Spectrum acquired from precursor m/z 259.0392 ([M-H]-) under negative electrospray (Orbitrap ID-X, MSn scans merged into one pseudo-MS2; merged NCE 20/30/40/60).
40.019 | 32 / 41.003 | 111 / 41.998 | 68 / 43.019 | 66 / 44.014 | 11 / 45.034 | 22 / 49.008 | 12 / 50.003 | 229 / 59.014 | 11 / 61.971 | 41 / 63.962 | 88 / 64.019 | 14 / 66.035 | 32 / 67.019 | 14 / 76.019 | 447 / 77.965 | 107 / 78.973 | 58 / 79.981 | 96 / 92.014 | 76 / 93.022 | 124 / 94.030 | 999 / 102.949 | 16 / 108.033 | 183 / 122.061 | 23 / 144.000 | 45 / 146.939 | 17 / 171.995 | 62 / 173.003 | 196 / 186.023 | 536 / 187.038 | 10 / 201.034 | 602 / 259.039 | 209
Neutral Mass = 260.0467
Candidate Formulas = C7H14F2N2O2S2 (0.0 ppm), C9H12N2O5S (-0.8 ppm), C12H8F4O2 (+1.7 ppm); 21 CHNOPSFCl formulas within 5 ppm
Formula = C9H12N2O5S
Fragments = 201.034 C7H9N2O3S-; 186.023 C7H8NO3S-; 94.030 C5H4NO-
Smiles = CCOc1ccc(S(=O)(=O)NCC(=O)O)cn1
